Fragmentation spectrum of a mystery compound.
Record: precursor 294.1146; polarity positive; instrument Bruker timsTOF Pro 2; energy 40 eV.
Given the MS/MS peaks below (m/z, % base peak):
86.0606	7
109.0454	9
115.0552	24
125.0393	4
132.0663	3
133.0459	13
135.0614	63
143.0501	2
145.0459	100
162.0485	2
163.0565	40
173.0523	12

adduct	[M+H]+
formula	C15H16FNO4
smiles	O=C(O)C1CN(C(=O)C2CC2c2ccc(F)cc2)CCO1
